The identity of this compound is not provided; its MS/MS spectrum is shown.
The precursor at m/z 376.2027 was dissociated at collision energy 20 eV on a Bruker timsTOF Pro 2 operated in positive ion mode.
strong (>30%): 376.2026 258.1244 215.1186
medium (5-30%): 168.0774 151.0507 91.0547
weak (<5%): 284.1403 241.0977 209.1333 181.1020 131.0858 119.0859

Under [M+H]+, neutral M equals 376.2027 - 1.0073 = 375.1954 Da.
59 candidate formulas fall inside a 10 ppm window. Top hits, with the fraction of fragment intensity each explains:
C20H26FN3O3 -1.1 ppm, 100%
C11H28F2N7O3P -1.4 ppm, 75%
C23H25N3O2 +2.0 ppm, 100%
C20H29N3O2S -7.0 ppm, 100%
Fragment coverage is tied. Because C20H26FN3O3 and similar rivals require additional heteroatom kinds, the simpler C23H25N3O2 is chosen (+2.0 ppm; RDBE 13).
Sub-formulas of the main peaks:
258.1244 C14H16N3O2+, loss of C9H10
209.1333 C16H17+, loss of C7H9N3O2
168.0774 C7H10N3O2+, loss of C16H16
151.0507 C7H7N2O2+, loss of C16H19N
91.0547 C7H7+, loss of C16H19N3O2; benzyl/tropylium
Fragment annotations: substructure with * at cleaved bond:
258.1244 *N(Cc1ccccc1)C(=O)c1cn2c(n1)COCC2
168.0774 *N(*)C(=O)c1cn2c(n1)COCC2
151.0507 *C(=O)c1cn2c(n1)COCC2
Best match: CC(Cc1ccccc1)N(Cc1ccccc1)C(=O)c1cn2c(n1)COCC2 [C23H25N3O2]
